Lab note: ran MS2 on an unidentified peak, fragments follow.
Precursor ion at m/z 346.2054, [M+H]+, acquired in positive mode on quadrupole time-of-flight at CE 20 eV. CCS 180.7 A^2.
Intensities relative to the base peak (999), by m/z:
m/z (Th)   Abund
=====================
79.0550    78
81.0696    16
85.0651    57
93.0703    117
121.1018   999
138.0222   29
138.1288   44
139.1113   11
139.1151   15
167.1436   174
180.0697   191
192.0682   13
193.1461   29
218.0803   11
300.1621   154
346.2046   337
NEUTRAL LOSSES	C2H6O (ethanol) to 300.1621
FORMULA	C17H31NO4S
NAME	N-{3-ethoxyspiro[3.5]nonan-1-yl}-2-(propane-2-sulfonyl)propanamide
SMILES	CCOC1CC(NC(=O)C(C)S(=O)(=O)C(C)C)C12CCCCC2
